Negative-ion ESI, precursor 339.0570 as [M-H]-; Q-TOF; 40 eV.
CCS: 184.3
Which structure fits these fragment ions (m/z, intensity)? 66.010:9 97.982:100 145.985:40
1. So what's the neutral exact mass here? 340.0639
2. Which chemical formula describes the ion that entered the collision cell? C11H14F3N4OS2-
3. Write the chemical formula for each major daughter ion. 145.985 C3H4N3S2-, 97.982 C2N3S-
4. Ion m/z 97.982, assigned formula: C2N3S-
5. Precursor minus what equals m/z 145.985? C8H10F3NO
6. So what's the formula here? C11H15F3N4OS2
7. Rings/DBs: 5
8. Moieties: urea, thioether, trifluoromethyl
9. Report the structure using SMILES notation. C(=O)(Nc1nc(SC)ns1)NC1CCCC(C(F)(F)F)C1
